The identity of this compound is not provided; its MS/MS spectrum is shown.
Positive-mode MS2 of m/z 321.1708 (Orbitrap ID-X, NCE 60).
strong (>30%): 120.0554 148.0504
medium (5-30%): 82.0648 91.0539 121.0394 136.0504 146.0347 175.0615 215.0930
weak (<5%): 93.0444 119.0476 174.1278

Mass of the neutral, [M+H]+ basis: 321.1708 - 1.0073 = 320.1635 Da
How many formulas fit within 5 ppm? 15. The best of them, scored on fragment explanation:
C19H20N4O -0.6 ppm, 100%
C9H18F2N10O +0.7 ppm, 42%
C11H22ClFN8 -1.5 ppm, 79%
C14H20F4N4 +3.5 ppm, 31%
C16H21FN4O2 -4.2 ppm, 100%
Rather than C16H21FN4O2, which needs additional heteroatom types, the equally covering C19H20N4O is selected (-0.6 ppm, RDBE 12).
Going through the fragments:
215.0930 C11H11N4O+, loss of C8H10
175.0615 C8H7N4O+, loss of C11H14
148.0504 C7H6N3O+, loss of C12H15N
146.0347 C7H4N3O+, loss of C12H17N
120.0554 C6H6N3+, loss of C13H15NO
91.0539 C7H7+, loss of C12H14N4O; benzyl/tropylium
82.0648 C5H8N+, loss of C14H13N3O
Q: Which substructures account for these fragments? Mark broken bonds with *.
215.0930 *CN(CC(*)C)C(=O)c1cnc2nc[nH]c2c1
148.0504 *C(=O)c1cnc2nc[nH]c2c1
146.0347 *C(=O)c1cnc2nc[nH]c2c1
120.0554 *c1cnc2nc[nH]c2c1
The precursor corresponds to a C19H20N4O species with structure CC1CN(C(=O)c2cnc3nc[nH]c3c2)CCC1c1ccccc1.
